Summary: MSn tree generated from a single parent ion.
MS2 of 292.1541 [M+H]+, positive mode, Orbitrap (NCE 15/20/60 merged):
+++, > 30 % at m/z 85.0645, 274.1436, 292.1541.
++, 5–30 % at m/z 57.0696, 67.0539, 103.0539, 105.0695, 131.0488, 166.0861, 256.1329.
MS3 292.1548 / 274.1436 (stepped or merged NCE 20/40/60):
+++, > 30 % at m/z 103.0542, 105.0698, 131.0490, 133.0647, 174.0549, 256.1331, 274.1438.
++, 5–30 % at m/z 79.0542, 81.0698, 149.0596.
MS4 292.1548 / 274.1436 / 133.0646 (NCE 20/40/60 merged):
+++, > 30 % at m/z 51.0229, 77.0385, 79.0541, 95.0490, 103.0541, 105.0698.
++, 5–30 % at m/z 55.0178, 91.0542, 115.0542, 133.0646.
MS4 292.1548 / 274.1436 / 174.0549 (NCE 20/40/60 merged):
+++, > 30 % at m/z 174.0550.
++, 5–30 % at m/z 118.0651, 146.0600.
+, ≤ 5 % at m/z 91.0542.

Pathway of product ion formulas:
C16H22NO4+, minus H2O gives C16H20NO3+, minus C7H11NO2 gives C9H9O+
C16H22NO4+, minus H2O gives C16H20NO3+, minus C6H12O gives C10H8NO2+
Determine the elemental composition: C16H21NO4. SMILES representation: c1ccc(C(=O)O)cc1CCNC(=O)CC1CCCCO1.
